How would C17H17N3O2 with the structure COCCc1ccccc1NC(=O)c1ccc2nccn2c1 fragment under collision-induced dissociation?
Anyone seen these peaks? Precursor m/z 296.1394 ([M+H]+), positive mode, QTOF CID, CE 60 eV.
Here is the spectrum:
118.053 100% "C7H6N2+" | 222.103 67% "C14H12N3+" | 117.045 53% "C7H5N2+" | 78.034 26%
129.058 21% "C9H7N+" | 154.065 17% | 168.080 15% | 167.071 14%
166.066 14% | 95.061 14% | 195.092 14% | 130.065 11% "C9H8N+"
221.095 11% | 208.088 10% "C13H10N3+" | 92.037 10% | 206.083 8%
193.076 8% | 181.077 8% | 205.077 7%
Ion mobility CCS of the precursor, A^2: 173.7
